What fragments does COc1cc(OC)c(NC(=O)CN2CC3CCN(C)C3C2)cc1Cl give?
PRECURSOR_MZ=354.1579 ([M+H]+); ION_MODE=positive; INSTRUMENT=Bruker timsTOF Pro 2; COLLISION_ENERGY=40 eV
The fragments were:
82.0653 | 93 "C5H8N+"; 85.0762 | 21
94.0654 | 33 "C6H8N+"; 96.0809 | 480 "C6H10N+"
108.0812 | 366 "C7H10N+"; 110.0967 | 183 "C7H12N+"
139.1234 | 1000 "C8H15N2+"; 200.0476 | 43 "C9H11ClNO2+"
